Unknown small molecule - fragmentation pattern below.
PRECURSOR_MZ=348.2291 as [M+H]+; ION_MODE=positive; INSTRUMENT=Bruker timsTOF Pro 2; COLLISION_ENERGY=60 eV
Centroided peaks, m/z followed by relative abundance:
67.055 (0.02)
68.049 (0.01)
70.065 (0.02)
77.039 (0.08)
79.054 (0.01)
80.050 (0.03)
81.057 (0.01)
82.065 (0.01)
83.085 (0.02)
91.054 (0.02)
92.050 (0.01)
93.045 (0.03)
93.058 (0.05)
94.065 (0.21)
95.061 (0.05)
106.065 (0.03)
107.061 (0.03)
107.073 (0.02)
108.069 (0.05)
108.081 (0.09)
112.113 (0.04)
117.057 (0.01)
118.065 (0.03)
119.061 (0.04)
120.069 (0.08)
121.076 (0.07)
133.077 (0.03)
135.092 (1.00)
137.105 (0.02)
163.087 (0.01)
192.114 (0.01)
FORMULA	C19H29N3O3
SMILES	c1c2c(nn1C)CCCC2C(=O)N1CCC(C(=O)OCC)(C(C)C)C1
